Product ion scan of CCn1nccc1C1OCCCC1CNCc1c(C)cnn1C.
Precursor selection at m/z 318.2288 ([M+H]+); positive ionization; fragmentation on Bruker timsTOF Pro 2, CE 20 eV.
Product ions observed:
109.077 999 C6H9N2+
138.103 27 C7H12N3+
181.134 94 C10H17N2O+
193.134 30 C11H17N2O+
289.203 765 C16H25N4O+
318.230 70 C17H28N5O+
